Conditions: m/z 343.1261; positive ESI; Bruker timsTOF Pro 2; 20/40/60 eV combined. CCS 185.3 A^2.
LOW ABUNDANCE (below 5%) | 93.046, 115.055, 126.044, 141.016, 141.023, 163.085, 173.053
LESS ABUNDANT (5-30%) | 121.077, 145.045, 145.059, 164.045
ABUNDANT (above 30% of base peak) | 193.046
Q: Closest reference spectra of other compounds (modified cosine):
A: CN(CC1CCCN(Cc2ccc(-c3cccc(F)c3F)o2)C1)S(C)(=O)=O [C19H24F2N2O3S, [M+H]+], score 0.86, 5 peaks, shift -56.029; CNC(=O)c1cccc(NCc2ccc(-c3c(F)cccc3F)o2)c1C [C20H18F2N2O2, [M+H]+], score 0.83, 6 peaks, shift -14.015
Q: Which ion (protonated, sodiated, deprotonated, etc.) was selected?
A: [M+H]+
Q: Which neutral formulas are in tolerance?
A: C11H23N2O8P (-1.1 ppm), C19H16F2N2O2 (+2.5 ppm), C11H15FN8O4 (-3.5 ppm); 76 CHNOPSFCl formulas within 10 ppm
Q: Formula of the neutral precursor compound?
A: C19H16F2N2O2
Q: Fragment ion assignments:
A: 193.046 C11H7F2O+; 164.045 C10H6F2+; 145.045 C10H6F+
Q: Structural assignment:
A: CC(=O)Nc1ccc(NCc2ccc(-c3c(F)cccc3F)o2)cc1
Q: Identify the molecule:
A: N-[4-({[5-(2,6-difluorophenyl)furan-2-yl]methyl}amino)phenyl]acetamide
